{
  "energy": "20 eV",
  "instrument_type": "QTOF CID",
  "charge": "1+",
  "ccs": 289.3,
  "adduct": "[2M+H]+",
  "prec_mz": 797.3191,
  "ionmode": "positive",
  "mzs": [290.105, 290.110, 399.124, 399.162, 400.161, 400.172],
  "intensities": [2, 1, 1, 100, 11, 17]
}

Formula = C21H20F2N4O2
Groups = amide, benzene ring, pyridine, piperidine, pyrazole, aryl fluoride
Smiles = Cc1ccc(OC2CCN(C(=O)c3c[nH]nc3-c3c(F)cccc3F)CC2)nc1
